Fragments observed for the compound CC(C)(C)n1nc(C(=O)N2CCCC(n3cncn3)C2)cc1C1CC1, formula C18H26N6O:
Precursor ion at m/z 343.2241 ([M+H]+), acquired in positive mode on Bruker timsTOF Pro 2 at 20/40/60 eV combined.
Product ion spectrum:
(135.056 999)[C7H7N2O+]  (218.129 844)[C12H16N3O+]  (287.162 791)[C14H19N6O+]  (343.225 195)[C18H27N6O+]  (84.081 152)[C5H10N+]  (77.039 85)  (274.192 56)[C16H24N3O+]  (164.082 47)[C8H10N3O+]
